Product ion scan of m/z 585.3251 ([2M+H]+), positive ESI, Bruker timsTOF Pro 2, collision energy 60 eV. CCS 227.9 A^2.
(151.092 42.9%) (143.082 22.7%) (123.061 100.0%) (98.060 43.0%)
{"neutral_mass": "292.1587", "formula": "C16H21FN2O2", "groups": "amide; lactam; benzene ring; aryl fluoride", "smiles": "CCC(NC(=O)C1CCCC(=O)N1)c1ccc(C)c(F)c1"}
